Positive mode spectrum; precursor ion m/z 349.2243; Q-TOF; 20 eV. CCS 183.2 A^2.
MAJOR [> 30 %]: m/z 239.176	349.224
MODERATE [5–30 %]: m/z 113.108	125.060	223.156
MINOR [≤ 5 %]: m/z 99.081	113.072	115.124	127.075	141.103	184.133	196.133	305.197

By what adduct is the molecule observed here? [M+H]+
What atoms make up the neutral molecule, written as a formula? C18H28N4O3
Which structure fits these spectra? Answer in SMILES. O=C(C1CCCOC1C)N1CCCN(Cc2noc(C3CC3)n2)CC1
